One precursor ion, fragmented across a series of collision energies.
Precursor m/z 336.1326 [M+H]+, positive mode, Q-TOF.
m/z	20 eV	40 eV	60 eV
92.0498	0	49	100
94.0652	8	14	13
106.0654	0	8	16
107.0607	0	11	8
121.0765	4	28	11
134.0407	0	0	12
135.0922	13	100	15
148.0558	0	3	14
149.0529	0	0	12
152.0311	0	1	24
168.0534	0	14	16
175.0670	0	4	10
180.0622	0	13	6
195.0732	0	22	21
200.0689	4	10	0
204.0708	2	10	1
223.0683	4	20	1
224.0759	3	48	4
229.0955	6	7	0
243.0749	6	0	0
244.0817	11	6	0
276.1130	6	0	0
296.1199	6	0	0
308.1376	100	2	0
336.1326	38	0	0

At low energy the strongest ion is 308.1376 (C16H17F3N3+), but at high energy 92.0498 (C6H6N+) outgrows it.
FORMULA: C17H16F3N3O
NAME: 4-[(pyridin-2-yl)methyl]-3-[2-(trifluoromethyl)phenyl]piperazin-2-one
SMILES: N1CCN(Cc2ccccn2)C(c2ccccc2C(F)(F)F)C1=O
